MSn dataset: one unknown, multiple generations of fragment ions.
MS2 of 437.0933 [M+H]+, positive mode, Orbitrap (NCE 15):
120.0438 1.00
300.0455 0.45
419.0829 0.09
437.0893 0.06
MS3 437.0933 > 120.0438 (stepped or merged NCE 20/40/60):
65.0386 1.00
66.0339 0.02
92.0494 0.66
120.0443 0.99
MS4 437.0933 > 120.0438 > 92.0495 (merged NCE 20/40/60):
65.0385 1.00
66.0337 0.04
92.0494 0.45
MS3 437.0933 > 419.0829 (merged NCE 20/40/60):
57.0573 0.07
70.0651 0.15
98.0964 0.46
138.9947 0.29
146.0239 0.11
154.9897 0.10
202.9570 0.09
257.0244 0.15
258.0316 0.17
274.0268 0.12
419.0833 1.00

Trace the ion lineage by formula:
C20H22ClN2O5S+ -(C13H16ClNO4S)-> C7H6NO+ -(CO)-> C6H6N+
C20H22ClN2O5S+ -(H2O)-> C20H20ClN2O4S+
- What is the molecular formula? C20H21ClN2O5S
- Write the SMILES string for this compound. O=C(Nc1ccccc1C(=O)O)c1cc(S(=O)(=O)N2CCCCCC2)ccc1Cl
- What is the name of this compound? 2-[5-(Azepane-1-sulfonyl)-2-chloro-benzoylamino]-benzoic acid
